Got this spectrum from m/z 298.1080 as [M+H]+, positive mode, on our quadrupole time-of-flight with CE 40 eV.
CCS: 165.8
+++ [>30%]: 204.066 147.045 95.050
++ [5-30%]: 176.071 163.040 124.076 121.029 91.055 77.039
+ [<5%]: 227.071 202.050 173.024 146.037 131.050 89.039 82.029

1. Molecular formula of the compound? C17H15NO4
2. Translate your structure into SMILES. Cc1ccc(CN(C)C(=O)c2cc(=O)c3ccccc3o2)o1
